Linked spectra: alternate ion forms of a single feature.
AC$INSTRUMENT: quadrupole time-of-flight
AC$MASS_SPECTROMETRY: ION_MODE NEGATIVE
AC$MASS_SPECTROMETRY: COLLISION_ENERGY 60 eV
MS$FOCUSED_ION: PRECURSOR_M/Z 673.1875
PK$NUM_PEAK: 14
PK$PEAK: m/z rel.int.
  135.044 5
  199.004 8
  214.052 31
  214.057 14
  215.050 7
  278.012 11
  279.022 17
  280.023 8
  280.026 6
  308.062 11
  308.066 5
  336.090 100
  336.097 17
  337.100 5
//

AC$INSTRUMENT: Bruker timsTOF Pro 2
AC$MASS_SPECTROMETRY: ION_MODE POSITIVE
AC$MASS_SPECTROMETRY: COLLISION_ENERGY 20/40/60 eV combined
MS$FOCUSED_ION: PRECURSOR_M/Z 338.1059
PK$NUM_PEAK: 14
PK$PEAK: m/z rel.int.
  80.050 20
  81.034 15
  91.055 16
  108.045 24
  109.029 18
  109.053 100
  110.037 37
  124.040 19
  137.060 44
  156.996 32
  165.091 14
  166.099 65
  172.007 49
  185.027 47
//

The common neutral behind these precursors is 337.0974 from 673.1875 as [2M-H]-; 337.0986 from 338.1059 as [M+H]+.
Candidate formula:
C16H19NO5S
Annotate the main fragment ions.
from the [2M-H]- precursor, 336.090 C16H18NO5S-; 278.012 C12H8NO5S-; 135.044 C8H7O2-
Proposed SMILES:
CCOc1ccc(OCC)c(S(=O)(=O)Nc2cccc(O)c2)c1
